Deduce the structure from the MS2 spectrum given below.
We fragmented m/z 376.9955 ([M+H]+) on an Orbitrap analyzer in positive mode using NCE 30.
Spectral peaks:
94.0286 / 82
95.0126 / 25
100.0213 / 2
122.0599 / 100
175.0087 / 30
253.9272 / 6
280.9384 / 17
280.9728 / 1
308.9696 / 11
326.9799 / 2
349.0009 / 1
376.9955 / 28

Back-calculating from [M+H]+, 376.9955 - 1.0073 yields a neutral mass of 375.9882 Da.
The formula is C16H13BrN2O2S (+0.3 ppm, RDBE 11).
Assign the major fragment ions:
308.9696 C12H10BrN2OS+, loss of C4H4O
280.9384 C10H6BrN2OS+, loss of C6H8O
122.0599 C7H8NO+, loss of C9H6BrNOS
95.0126 C5H3O2+, loss of C11H11BrN2S
94.0286 C5H4NO+, loss of C11H10BrNOS
These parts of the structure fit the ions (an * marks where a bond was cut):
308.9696 *C(=O)N(CC)c1nc(-c2ccc(Br)cc2)cs1
280.9384 *C(=O)N(*)c1nc(-c2ccc(Br)cc2)cs1
95.0126 *C(=O)c1ccco1
Candidate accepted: c1(C(=O)N(CC)c2nc(-c3ccc(Br)cc3)cs2)ccco1, C16H13BrN2O2S.
